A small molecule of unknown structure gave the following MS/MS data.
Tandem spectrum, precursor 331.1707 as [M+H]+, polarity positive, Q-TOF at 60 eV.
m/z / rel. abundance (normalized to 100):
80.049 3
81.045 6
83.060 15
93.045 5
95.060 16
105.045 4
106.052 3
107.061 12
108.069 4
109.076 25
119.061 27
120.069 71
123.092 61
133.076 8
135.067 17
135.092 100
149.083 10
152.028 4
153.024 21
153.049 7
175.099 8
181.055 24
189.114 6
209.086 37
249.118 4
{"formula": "C16H22N6S", "smiles": "Cn1ccnc1C1CCN(c2cc(N3CCSCC3)ncn2)C1"}
